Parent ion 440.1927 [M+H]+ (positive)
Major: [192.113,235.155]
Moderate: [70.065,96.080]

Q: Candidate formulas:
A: C22H25N5O5 (-0.3 ppm), C22H28ClF2N3O2 (+3.7 ppm), C17H26ClF4N7 (-4.6 ppm), C12H26ClF4N9O2 (+4.6 ppm); 72 CHNOPSFCl formulas within 5 ppm
Q: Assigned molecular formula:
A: C22H25N5O5
Q: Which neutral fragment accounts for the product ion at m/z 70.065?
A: C18H18N4O5
Q: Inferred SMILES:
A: Cc1ccccc1OCC(O)Cn1c(NCc2ccco2)nc2c1c(=O)n(C)c(=O)n2C
Q: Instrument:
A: Orbitrap ID-X
Q: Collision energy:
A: NCE 45%
